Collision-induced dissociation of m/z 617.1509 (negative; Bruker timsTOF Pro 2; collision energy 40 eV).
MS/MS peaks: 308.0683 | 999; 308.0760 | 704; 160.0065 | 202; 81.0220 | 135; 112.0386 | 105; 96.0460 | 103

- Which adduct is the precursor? [2M-H]-
- Candidate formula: C13H15N3O4S
- Propose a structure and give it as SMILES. CNS(=O)(=O)c1ccc(C(=O)NC(C)c2ccccn2)o1
